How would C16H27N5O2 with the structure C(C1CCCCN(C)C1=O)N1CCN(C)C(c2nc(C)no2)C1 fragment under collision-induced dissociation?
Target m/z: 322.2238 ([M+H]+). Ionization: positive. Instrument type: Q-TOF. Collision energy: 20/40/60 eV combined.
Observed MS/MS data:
- strong (30-100%): 111.0925 [C6H11N2+],238.1919 [C13H24N3O+],322.2240 [C16H28N5O2+]
- medium (5-30%): 82.0655 [C5H8N+],83.0606 [C4H7N2+],98.0844 [C5H10N2+],140.1077 [C8H14NO+],195.1244 [C9H15N4O+]
- weak (0-5%): 70.0655 [C4H8N+],96.0685 [C5H8N2+],97.0761 [C5H9N2+],154.0982 [C7H12N3O+],207.1493 [C12H19N2O+]
